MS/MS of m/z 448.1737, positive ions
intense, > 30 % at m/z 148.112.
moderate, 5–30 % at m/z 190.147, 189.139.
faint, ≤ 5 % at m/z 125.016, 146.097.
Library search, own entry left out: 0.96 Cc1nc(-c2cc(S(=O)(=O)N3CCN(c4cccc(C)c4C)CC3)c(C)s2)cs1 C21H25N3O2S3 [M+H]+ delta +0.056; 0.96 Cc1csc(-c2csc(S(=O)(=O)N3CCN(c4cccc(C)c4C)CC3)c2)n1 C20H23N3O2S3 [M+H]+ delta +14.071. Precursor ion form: [M+H]+. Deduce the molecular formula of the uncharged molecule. C22H29N3O3S2. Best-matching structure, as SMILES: CCC(=O)N1CCc2sc(S(=O)(=O)N3CCN(c4cc(C)ccc4C)CC3)cc2C1. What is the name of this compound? 1-(2-{[4-(2,5-DIMETHYLPHENYL)PIPERAZIN-1-YL]SULFONYL}-4H,5H,6H,7H-THIENO[3,2-C]PYRIDIN-5-YL)PROPAN-1-ONE. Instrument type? Orbitrap ID-X. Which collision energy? NCE 45%.
